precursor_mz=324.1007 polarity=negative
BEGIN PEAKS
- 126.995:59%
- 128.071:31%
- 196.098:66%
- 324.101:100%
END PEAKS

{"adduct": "[M-H]-", "neutral_mass": "325.1081", "candidate_formulas": "C14H22ClF2NOS (+0.3 ppm), C16H20ClNO4 (-0.3 ppm), C7H16F5N7S (-8.7 ppm), C17H18F3NS (-9.9 ppm); 56 CHNOPSFCl formulas within 10 ppm", "formula": "C16H20ClNO4", "fragments": "196.098 C10H14NO3-, 128.071 C6H10NO2-, 126.995 C6H4ClO-", "groups": "carboxylic acid, amide, benzene ring, pyrrolidine, aryl chloride", "smiles": "CC1(C(=O)O)CCN(C(=O)CCCOc2ccccc2Cl)C1", "instrument": "Bruker timsTOF Pro 2", "collision_energy": "20 eV", "ccs": "176.2"}
